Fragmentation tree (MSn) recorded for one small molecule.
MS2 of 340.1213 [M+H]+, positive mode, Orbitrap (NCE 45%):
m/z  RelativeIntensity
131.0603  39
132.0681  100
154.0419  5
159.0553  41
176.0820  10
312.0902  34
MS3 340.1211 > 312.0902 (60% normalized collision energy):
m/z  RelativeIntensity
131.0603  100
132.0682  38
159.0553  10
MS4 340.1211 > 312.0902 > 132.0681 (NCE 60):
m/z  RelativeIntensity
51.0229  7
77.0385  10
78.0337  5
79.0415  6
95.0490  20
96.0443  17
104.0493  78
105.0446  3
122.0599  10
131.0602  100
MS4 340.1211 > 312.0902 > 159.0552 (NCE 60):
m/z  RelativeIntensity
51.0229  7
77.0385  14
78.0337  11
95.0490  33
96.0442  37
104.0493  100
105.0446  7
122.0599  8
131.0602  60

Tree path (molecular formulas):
C19H19ClN3O+ -(C2H4)-> C17H15ClN3O+ -(C9H7ClNO)-> C8H8N2+
C19H19ClN3O+ -(C2H4)-> C17H15ClN3O+ -(C8H8ClN)-> C9H7N2O+
- Candidate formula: C19H18ClN3O
- Which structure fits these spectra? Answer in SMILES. O=C(Cc1c[nH]c2ncccc12)NC1(c2ccc(Cl)cc2)CCC1
- Compound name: N-[1-(4-chlorophenyl)cyclobutyl]-2-{1H-pyrrolo[2,3-b]pyridin-3-yl}acetamide
